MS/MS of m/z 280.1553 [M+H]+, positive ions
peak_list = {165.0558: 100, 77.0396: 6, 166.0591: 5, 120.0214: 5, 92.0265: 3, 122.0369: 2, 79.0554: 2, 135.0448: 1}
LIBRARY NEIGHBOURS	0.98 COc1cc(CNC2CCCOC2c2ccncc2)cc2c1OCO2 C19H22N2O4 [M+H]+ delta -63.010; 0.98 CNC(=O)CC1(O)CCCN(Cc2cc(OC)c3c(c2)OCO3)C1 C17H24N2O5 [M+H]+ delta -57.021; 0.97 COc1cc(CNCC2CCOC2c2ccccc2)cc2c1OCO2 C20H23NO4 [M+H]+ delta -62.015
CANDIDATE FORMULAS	C15H21NO4 (+3.5 ppm), C13H26FNS2 (-3.7 ppm), C13H23F2NOS (+4.2 ppm), C16H22FNS (+8.3 ppm), C8H18FN7O3 (+9.0 ppm); 15 CHNOPSFCl formulas within 10 ppm
FORMULA	C15H21NO4
FRAGMENTS	165.0558 C9H9O3+; 120.0214 C7H4O2+; 77.0396 C6H5+
RDBE	6
GROUPS	methoxy; tertiary amine; benzene ring; morpholine
SMILES	COc1cc(CN2CC(C)OC(C)C2)cc2c1OCO2
INSTRUMENT	Bruker timsTOF Pro 2
COLLISION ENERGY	20/40/60 eV combined
CCS	167.4
